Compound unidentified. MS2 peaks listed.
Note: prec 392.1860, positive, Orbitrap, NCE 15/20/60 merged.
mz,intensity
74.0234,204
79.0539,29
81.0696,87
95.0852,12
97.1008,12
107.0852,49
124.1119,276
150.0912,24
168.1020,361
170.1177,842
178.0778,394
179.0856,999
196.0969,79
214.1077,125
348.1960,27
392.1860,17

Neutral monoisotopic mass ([M+H]+): 392.1860 - 1.0073 = 391.1787 Da
Got 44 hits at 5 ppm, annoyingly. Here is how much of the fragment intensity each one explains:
C17H25N7O2S -0.8 ppm, 97%
C24H25NO4 +0.9 ppm, 99%
C21H26FNO5 -2.0 ppm, 99%
C19H26ClN5O2 +3.1 ppm, 96%
Tied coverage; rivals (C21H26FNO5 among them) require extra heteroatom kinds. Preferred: C24H25NO4, +0.9 ppm, RDBE 13.
So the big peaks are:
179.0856 C14H11+, loss of C10H15NO4
178.0778 C14H10+, loss of C10H16NO4
170.1177 C9H16NO2+, loss of C15H10O2
168.1020 C9H14NO2+, loss of C15H12O2
124.1119 C8H14N+, loss of C16H12O4
Fragment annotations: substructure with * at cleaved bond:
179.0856 *CC1c2ccccc2-c2ccccc21
178.0778 *CC1c2ccccc2-c2ccccc21
170.1177 *N1C(C(=O)O)CC2CCCCC21
168.1020 *N1C(C(=O)O)CC2CCCCC21
Best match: O=C(O)C1CC2CCCCC2N1C(=O)OCC1c2ccccc2-c2ccccc21 [C24H25NO4]
